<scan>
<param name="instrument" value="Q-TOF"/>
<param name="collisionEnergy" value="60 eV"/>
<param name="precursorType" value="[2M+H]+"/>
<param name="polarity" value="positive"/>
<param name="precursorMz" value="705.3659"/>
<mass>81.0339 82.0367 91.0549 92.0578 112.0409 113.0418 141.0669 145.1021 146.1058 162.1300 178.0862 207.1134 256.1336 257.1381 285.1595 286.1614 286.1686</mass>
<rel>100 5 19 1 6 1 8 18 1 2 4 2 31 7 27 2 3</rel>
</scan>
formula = C21H24N2O3
fragments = 285.1595 C17H21N2O2+, 256.1336 C16H18NO2+, 145.1021 C11H13+, 91.0549 C7H7+, 81.0339 C5H5O+
rdbe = 11
smiles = O=C(NCC1(c2ccccc2)CCC1)C1CC(=O)N(Cc2ccco2)C1
name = 1-[(furan-2-yl)methyl]-5-oxo-N-[(1-phenylcyclobutyl)methyl]pyrrolidine-3-carboxamide
